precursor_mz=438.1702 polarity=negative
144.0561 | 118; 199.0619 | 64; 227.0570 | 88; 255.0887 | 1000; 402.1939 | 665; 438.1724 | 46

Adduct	[M+Cl]-
Candidate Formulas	C23H25N5O2 (-0.1 ppm), C16H30F4N3O2P (-0.9 ppm), C20H26FN5O3 (-2.9 ppm), C17H36Cl2FN3S (+4.2 ppm); 41 CHNOPSFCl formulas within 5 ppm
Formula	C23H25N5O2
Fragments	402.1939 C23H24N5O2-, 255.0887 C13H11N4O2-, 199.0619 C10H7N4O-
Neutral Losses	ClH (hydrogen chloride) to 402.1939
Smiles	Cc1cc(C)c(N2CC(C(=O)NCc3ccnc(-n4ccnc4)c3)CC2=O)c(C)c1
Instrument	Orbitrap ID-X
Collision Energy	NCE 20/30/60 merged
